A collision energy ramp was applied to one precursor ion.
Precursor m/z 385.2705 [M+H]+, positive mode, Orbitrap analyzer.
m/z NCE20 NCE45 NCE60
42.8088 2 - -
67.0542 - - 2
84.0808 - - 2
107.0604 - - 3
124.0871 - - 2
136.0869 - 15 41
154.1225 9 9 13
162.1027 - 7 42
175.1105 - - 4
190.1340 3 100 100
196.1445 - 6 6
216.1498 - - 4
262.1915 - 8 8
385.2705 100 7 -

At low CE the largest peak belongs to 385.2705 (C21H33N6O+); by high CE, 190.1340 (C11H16N3+) is largest.
Identify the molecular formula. C21H32N6O
Write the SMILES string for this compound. CCc1cc(N2CCCC(Nc3cc(COC)nc(C(C)(C)C)n3)C2)ncn1
